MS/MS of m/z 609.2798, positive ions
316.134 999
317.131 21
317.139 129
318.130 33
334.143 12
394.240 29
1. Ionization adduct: [2M+Na]+
2. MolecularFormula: C16H23NO2S
3. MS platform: Bruker timsTOF Pro 2
4. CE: 20 eV
5. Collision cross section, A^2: 256.6
